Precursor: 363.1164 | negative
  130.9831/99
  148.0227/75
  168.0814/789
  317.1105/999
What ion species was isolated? [M+HCOO]-
Which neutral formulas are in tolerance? C12H19F5N2S (-2.2 ppm), C20H18N2S (-2.7 ppm), C14H17F3N2O3 (-2.9 ppm); 29 CHNOPSFCl formulas within 5 ppm
Which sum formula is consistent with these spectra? C20H18N2S
Count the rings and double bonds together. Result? 13
Putative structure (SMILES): S=C(NCc1ccccc1)Nc1ccc(-c2ccccc2)cc1
Instrument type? Orbitrap ID-X, MSn scans merged into one pseudo-MS2
Collision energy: NCE 15/20/40/60 merged
